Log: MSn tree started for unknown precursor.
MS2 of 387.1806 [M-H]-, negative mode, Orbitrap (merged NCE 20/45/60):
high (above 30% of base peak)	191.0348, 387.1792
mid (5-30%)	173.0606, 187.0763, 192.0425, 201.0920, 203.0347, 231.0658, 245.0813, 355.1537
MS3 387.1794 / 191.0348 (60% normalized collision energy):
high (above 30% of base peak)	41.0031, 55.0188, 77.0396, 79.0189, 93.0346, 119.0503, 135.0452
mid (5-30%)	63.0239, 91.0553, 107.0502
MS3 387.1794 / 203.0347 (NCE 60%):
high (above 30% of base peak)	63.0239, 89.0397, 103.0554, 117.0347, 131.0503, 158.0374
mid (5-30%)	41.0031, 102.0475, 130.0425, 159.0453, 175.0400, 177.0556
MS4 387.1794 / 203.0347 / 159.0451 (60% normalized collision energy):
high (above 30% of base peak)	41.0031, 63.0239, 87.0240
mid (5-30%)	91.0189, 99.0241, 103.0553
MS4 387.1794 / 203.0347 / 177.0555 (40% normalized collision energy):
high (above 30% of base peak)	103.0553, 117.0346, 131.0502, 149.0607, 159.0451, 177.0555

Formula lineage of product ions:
C22H27O6-, minus C12H20O2 gives C10H7O4-
{"formula": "C22H28O6", "name": "Mycophenolic acid IV", "smiles": "COc1c(C)c2c(c(O)c1CC=C(C)CCC=C(C)CCC(=O)O)C(=O)OC2"}
